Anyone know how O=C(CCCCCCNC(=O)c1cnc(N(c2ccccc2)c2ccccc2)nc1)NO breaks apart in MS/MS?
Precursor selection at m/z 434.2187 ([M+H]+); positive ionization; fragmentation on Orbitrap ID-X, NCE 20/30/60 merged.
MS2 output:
70.028	3	C3H4NO+
100.039	3	C4H6NO2+
143.060	3
168.080	8	C12H10N+
171.055	4	C10H7N2O+
195.091	5
219.091	3
220.087	9
246.102	34	C16H12N3+
274.098	100	C17H12N3O+
416.209	5	C24H26N5O2+
434.219	11	C24H28N5O3+
